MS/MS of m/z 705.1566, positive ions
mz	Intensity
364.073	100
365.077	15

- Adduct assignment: [2M+Na]+
- Give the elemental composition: C17H15N3O3S
- Instrument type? Bruker timsTOF Pro 2
- CE: 20 eV
- Collision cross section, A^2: 266.4
